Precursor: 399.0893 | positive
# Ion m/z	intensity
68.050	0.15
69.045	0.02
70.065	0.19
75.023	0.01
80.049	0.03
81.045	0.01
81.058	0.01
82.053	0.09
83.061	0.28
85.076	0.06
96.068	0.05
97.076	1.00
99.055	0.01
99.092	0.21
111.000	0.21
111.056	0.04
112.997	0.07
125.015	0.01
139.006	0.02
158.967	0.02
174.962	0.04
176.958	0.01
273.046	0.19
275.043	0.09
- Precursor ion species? [M+H]+
- Formula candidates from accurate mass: C15H11FN10OS (-0.5 ppm), C16H19ClN4O4S (+1.2 ppm), C11H17Cl2F5N6 (+2.1 ppm), C19H17F3O4S (+5.2 ppm); 218 CHNOPSFCl formulas within 10 ppm
- Composition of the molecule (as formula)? C16H19ClN4O4S
- Assign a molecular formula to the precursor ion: C16H20ClN4O4S+
- Structure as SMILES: Cc1cc(NC(=O)CN2CCN(S(=O)(=O)c3ccc(Cl)cc3)CC2)no1
- MS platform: Bruker timsTOF Pro 2
- Which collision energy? 60 eV
- CCS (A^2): 196.6
